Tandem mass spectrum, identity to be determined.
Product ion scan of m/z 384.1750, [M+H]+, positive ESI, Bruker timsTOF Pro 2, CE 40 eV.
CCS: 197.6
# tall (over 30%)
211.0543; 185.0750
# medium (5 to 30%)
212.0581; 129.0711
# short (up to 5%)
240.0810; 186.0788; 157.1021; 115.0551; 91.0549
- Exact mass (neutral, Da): 383.1667
- Formula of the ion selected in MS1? C21H26N3O2S+
- What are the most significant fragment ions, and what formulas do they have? 185.0750 C8H13N2OS+; 157.1021 C12H13+; 129.0711 C10H9+
- Suggest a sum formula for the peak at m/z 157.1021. C12H13+
- Structurally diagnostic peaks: 91.0549 = benzyl/tropylium
- Chemical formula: C21H25N3O2S
- Determine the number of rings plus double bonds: 11
- Annotation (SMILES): O=C(Nc1ncc(C2CCOCC2)s1)N1CC2(CCC2)C1c1ccccc1
